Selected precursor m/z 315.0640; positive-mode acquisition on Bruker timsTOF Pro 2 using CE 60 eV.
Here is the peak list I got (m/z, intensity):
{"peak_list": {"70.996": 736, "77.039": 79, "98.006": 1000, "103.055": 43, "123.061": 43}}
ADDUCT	[M+H]+
CANDIDATE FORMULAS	C10H8F2N6O4 (-2.5 ppm), C13H15FN2O2S2 (+2.6 ppm), C14H15ClO6 (+3.2 ppm), C8H13F3N6S2 (-8.9 ppm), C7H11F5N2O6 (+9.5 ppm); 80 CHNOPSFCl formulas within 10 ppm
FORMULA	C13H15FN2O2S2
SMILES	Cc1cc(S(=O)(=O)N(C)Cc2cscn2)cc(C)c1F
NAME	4-fluoro-N,3,5-trimethyl-N-[(1,3-thiazol-4-yl)methyl]benzene-1-sulfonamide
